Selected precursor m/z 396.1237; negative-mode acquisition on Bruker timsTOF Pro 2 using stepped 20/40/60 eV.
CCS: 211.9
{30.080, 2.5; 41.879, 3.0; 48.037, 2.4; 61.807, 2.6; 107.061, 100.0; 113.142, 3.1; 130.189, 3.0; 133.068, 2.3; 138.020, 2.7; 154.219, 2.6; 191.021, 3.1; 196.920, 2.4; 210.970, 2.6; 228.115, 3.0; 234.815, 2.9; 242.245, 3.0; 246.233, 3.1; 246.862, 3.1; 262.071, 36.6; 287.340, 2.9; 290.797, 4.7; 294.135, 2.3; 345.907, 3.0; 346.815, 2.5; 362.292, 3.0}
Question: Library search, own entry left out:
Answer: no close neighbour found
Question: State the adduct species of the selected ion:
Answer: [M-H]-
Question: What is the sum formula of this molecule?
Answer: C20H20ClN5O2
Question: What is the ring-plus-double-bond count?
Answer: 13
Question: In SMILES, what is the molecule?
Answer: n1oc(C2CCCN(C(=O)Nc3ccnc(C)c3)C2)nc1-c1ccc(Cl)cc1
Question: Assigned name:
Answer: 3-[3-(4-chlorophenyl)-1,2,4-oxadiazol-5-yl]-N-(2-methylpyridin-4-yl)piperidine-1-carboxamide
